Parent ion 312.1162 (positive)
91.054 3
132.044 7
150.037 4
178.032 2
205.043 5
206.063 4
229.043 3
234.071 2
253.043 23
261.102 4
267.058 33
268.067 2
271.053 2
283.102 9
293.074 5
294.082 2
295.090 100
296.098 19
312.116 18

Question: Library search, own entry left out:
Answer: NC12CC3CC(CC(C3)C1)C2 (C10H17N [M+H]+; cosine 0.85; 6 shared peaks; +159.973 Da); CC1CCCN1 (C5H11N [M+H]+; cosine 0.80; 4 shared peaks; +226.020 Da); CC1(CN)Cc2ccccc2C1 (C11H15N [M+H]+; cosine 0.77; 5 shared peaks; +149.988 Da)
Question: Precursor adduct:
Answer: [M+H]+
Question: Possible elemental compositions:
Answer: C9H18F5N3OS (-0.5 ppm), C17H17N3OS (-1.0 ppm), C9H19ClFN7S (-1.9 ppm), C14H15F2N3O3 (+2.5 ppm), C8H17F4N3O5 (-4.9 ppm); 19 CHNOPSFCl formulas within 5 ppm
Question: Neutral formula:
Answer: C17H17N3OS
Question: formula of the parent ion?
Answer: C17H18N3OS+
Question: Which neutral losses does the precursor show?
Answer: H3N (ammonia) to 295.090
Question: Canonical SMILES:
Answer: Nn1c(Cc2ccccc2)nc2sc3c(c2c1=O)CCCC3
Question: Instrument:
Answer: Orbitrap ID-X
Question: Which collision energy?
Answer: NCE 45
